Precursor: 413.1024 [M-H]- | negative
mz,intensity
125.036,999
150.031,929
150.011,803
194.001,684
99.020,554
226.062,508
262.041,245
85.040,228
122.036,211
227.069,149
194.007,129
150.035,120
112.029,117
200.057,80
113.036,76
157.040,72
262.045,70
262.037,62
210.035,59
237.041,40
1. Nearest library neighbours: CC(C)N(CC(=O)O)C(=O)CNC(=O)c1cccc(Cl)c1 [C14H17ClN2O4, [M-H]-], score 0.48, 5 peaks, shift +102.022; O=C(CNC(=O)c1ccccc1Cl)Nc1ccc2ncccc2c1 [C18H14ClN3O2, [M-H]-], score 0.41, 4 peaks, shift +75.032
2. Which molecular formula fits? C20H19ClN4O4
3. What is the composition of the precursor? C20H18ClN4O4-
4. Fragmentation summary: 194.001 C9H5ClNO2-, 150.031 C6H4N3O2-, 150.011 C8H5ClN-, 125.036 C5H5N2O2-, 99.020 C3H3N2O2-
5. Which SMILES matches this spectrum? COc1ccccc1-c1noc(C(C)NC(=O)CNC(=O)c2ccccc2Cl)n1
6. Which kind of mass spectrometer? Bruker timsTOF Pro 2
7. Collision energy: 40 eV
8. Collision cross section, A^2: 202.0
